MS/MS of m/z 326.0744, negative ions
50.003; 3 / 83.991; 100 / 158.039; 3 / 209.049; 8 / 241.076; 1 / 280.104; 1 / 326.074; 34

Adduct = [M-H]-
Candidate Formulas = C11H13N5O7 (+0.5 ppm), C12H17N5O2S2 (-2.1 ppm), C19H15ClFNO (-2.9 ppm), C9H18N3O8P (-4.5 ppm); 37 CHNOPSFCl formulas within 5 ppm
Formula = C12H17N5O2S2
Fragments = 209.049 C8H9N4OS-, 158.039 C5H8N3OS-, 83.991 C3H2NS-
Rdbe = 7
Smiles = COCCc1nsc(NC(C)CNC(=O)c2ccsn2)n1
Instrument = Orbitrap ID-X
Collision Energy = NCE 20%
